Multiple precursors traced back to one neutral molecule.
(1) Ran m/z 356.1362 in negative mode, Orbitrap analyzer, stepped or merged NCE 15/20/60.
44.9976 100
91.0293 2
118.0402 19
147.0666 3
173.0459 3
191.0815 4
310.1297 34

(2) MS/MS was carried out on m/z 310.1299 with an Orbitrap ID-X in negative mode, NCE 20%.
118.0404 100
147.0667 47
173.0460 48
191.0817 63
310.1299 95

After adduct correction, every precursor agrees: 311.1380 from 356.1362 as [M+HCOO]-; 311.1372 from 310.1299 as [M-H]-.
Which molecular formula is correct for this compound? C16H17N5O2. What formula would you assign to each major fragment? from the [M+HCOO]- precursor, 310.1297 C16H16N5O2-. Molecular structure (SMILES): COc1ccc(CNC(=O)NCc2nnc3ccccn23)cc1.
